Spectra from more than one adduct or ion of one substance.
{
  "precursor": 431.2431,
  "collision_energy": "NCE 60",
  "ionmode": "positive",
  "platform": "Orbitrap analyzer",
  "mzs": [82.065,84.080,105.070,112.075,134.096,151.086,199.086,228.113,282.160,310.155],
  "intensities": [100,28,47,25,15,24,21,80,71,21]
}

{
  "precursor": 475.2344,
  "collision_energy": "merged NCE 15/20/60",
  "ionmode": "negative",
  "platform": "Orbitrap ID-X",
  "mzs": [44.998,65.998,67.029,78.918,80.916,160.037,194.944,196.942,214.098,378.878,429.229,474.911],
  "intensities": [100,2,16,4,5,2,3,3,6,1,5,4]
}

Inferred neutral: 430.2358 from 431.2431 as [M+H]+, 430.2362 from 475.2344 as [M+HCOO]-
formula: C26H30N4O2
fragments: from the [M+HCOO]- precursor, 429.229 C26H29N4O2-; 214.098 C12H12N3O-; 67.029 C3H3N2-
name: 1-[6-(3,5-dimethylphenoxy)pyrimidin-4-yl]-N-(2-phenylethyl)piperidine-4-carboxamide
smiles: Cc1cc(C)cc(Oc2cc(N3CCC(C(=O)NCCc4ccccc4)CC3)ncn2)c1
